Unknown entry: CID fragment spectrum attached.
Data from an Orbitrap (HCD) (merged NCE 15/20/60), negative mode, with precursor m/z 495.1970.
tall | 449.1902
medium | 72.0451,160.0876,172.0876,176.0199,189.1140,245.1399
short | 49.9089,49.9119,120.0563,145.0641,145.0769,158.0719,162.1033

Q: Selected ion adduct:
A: [M+HCOO]-
Q: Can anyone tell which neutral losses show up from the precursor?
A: CH2O2 (formic acid from the adduct) to 449.1902
Q: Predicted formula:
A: C21H25F3N6O2
Q: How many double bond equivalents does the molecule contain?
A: 11
Q: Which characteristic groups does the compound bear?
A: amide; methoxy; aniline nitrogen; pyridine; pyrrolidine; pyrimidine; trifluoromethyl
Q: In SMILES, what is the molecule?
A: n1cnc2c(c1NC1CCN(C(=O)CC)C1)CN(c1cnc(OC)c(C(F)(F)F)c1)CC2
Q: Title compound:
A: Leniolisib
